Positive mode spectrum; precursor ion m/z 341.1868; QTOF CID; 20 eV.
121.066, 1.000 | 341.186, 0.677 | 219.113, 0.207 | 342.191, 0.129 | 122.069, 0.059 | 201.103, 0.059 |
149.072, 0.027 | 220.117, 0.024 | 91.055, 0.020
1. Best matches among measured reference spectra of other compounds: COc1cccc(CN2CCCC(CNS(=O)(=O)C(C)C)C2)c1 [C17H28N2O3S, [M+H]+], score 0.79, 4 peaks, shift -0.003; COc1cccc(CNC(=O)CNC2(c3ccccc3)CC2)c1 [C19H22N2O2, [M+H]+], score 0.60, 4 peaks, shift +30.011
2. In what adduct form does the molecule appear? [M+H]+
3. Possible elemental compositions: C20H24N2O3 (+2.4 ppm), C18H26F2N2S (+3.1 ppm), C13H29FN4OS2 (+8.4 ppm); 41 CHNOPSFCl formulas within 10 ppm
4. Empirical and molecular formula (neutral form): C20H24N2O3
5. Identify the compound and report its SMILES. c1nc(C(=O)N(Cc2cccc(OC)c2)CC2CCCO2)ccc1C
6. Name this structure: N-[(3-methoxyphenyl)methyl]-5-methyl-N-[(oxolan-2-yl)methyl]pyridine-2-carboxamide
